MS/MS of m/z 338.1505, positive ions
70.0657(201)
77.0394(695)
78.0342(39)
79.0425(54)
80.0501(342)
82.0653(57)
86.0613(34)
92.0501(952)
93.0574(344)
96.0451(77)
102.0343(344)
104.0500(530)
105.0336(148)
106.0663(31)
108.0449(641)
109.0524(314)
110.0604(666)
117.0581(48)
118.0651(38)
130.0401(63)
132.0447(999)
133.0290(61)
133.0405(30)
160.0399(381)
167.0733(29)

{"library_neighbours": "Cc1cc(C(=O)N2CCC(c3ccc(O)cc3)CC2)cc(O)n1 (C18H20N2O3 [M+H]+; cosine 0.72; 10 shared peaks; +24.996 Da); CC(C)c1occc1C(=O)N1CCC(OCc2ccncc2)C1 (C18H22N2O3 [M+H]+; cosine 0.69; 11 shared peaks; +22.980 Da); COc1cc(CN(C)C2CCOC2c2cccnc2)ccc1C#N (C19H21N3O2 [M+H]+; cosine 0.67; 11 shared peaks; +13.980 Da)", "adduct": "[M+H]+", "formula": "C19H19N3O3", "groups": "amide, benzene ring, pyridine, pyrrolidine", "smiles": "O=C(Cc1noc2ccccc12)N1CCC(OCc2ccncc2)C1", "name": "2-(1,2-benzoxazol-3-yl)-1-{3-[(pyridin-4-yl)methoxy]pyrrolidin-1-yl}ethan-1-one", "instrument": "Bruker timsTOF Pro 2", "collision_energy": "60 eV", "ccs": "172.0"}
